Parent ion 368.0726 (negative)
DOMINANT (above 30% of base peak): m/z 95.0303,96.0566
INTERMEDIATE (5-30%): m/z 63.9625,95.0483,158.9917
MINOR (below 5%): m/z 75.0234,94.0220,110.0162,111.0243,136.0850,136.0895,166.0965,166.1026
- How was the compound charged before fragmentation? [M-H]-
- exact_mass_neutral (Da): 369.0795
- Formula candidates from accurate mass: C15H16FN3O5S (+1.1 ppm), C17H17ClFNO5 (+5.3 ppm), C11H22ClF2NO6S (-7.0 ppm), C11H17F6N3S2 (+8.3 ppm), C14H24ClNO4S2 (-9.9 ppm); 133 CHNOPSFCl formulas within 10 ppm
- Candidate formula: C15H16FN3O5S
- Note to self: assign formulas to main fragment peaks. 96.0566 C4H6N3-; 95.0483 C6H7O-; 95.0303 C6H4F-
- In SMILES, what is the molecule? Cc1c(NS(=O)(=O)c2cc(F)cc(C(=O)O)c2)cnn1C1CCOC1
- Name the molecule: 3-fluoro-5-{[5-methyl-1-(oxolan-3-yl)-1H-pyrazol-4-yl]sulfamoyl}benzoic acid
- MS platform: Bruker timsTOF Pro 2
- CE: 60 eV
- CCS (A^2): 175.7
